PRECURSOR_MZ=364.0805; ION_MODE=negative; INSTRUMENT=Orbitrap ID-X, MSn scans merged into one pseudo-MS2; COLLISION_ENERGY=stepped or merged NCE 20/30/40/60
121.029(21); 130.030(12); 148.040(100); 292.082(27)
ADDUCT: [M+Cl]-
CANDIDATE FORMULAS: C14H19NO8 (+0.1 ppm), C16H16FN5S (+0.2 ppm), C9H24N5O2PS2 (+0.6 ppm), C18H17ClFN3 (+4.8 ppm); 26 CHNOPSFCl formulas within 5 ppm
FORMULA: C14H19NO8
FRAGMENTS: 292.082 C14H14NO6-, 148.040 C8H6NO2-, 130.030 C8H4NO-, 121.029 C7H5O2-
NP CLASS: Amino acids and Peptides > Amino acid glycosides > Cyanogenic glycosides
GROUPS: alcohol; nitrile; glycoside
SMILES: N#CC=C1C=CC(O)C(O)C1OC1OC(CO)C(O)C(O)C1O
NAME: Lithospermoside
